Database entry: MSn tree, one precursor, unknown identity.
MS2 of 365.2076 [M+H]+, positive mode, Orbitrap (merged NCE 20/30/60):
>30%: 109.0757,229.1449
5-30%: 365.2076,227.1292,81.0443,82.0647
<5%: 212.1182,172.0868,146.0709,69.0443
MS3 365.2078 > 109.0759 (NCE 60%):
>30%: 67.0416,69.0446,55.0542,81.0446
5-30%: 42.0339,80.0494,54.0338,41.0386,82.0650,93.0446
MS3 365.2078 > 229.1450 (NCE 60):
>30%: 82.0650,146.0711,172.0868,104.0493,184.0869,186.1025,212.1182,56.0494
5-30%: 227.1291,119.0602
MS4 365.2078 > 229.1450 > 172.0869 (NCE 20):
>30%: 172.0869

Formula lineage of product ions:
C20H25N6O+ -(C14H16N4O)-> C6H9N2+
C20H25N6O+ -(C7H8N2O)-> C13H17N4+ -(C3H7N)-> C10H10N3+
What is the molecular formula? C20H24N6O. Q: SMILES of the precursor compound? CC(C)(C(=O)N1CCC(c2nc(-c3ccccc3)n[nH]2)CC1)c1cnc[nH]1.
